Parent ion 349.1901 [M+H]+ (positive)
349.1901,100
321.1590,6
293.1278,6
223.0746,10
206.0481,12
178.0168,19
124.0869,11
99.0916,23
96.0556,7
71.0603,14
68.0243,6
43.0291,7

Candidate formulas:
C17H25ClN6 (-0.3 ppm), C19H28ClF3 (-1.0 ppm), C15H21FN8O (+1.7 ppm), C13H26FN6O2P (-3.1 ppm); 20 CHNOPSFCl formulas within 5 ppm
Elemental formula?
C17H25ClN6
Give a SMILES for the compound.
CCN(CC)c1nc(Nc2ccc(Cl)cc2)nc(N(CC)CC)n1
Instrument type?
Orbitrap ID-X
Collision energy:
stepped or merged NCE 20/60
